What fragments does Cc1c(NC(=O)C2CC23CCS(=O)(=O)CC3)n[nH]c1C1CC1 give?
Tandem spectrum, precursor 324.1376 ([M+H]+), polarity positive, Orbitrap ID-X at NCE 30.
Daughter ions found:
strong (>30%): 138.1022 [C7H12N3+]
medium (5-30%): 93.0695 [C7H9+] 115.0862 224.1391 324.1376 [C15H22N3O3S+]
weak (<5%): 159.0471 [C7H11O2S+] 306.1272 [C15H20N3O2S+]
